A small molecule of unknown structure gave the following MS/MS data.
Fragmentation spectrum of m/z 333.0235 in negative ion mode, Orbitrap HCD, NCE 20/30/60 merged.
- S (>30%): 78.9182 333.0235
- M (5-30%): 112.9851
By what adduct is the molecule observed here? [M-H]-
Provide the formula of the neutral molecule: C15H15BrN2O2
Proposed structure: Cc1cc(C)c(C=NNC(=O)c2ccc(Br)o2)c(C)c1
